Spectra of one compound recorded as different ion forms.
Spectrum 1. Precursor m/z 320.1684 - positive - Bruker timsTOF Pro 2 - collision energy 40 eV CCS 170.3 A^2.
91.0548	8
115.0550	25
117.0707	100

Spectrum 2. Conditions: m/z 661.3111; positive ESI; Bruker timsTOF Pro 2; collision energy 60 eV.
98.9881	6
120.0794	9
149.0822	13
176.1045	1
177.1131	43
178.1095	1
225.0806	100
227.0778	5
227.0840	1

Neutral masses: 319.1611 from 320.1684 as [M+H]+, 319.1609 from 661.3111 as [2M+Na]+.
{"formula": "C18H25NO2S", "fragments": "from the [2M+Na]+ precursor, 225.0806 C9H16NNaO2S+; 120.0794 C6H11NNa+; 98.9881 C2H4NaOS+", "smiles": "CC1CCN(C(=O)C(C)S(=O)CC=Cc2ccccc2)CC1"}
